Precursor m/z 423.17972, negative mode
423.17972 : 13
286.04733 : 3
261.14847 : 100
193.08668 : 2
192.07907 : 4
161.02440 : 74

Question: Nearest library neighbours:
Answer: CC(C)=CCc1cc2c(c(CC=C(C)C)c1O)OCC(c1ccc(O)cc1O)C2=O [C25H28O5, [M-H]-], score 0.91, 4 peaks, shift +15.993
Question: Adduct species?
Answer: [M-H]-
Question: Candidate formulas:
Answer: C19H29N4O5P (-1.3 ppm), C21H30ClFN4S (+1.5 ppm), C25H28O6 (-3.8 ppm); 70 CHNOPSFCl formulas within 5 ppm
Question: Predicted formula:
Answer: C25H28O6
Question: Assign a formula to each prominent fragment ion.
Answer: 261.14847 C16H21O3-, 192.07907 C11H12O3-, 161.02440 C9H5O3-
Question: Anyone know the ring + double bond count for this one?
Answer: 12
Question: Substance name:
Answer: Orientanol E
Question: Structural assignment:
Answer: CC(C)=CCc1c(O)c(CC=C(C)C)c2c(c1O)C(=O)C(c1ccc(O)cc1O)CO2
Question: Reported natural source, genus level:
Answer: Erythrina
Question: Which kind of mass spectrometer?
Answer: Orbitrap ID-X
Question: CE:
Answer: NCE 30
